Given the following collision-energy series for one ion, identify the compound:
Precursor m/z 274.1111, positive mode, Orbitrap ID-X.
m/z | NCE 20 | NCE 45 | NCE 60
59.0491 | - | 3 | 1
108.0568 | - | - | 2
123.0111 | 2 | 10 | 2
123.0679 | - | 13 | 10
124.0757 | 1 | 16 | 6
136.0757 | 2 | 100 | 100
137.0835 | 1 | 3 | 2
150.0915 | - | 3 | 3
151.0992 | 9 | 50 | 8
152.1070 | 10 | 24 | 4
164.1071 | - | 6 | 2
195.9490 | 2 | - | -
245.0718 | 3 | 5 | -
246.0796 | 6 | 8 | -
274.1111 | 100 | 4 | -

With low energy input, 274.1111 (C12H20NO4S+) is the prominent product ion; with high energy input, 136.0757 (C8H10NO+) is.
Ionization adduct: [M+H]+. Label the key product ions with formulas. 152.1070 C9H14NO+, 151.0992 C9H13NO+, 136.0757 C8H10NO+, 124.0757 C7H10NO+, 123.0679 C7H9NO+, 123.0111 C3H7O3S+. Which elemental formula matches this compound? C12H19NO4S. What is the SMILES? CCN(CCCS(=O)(=O)O)c1cccc(OC)c1.
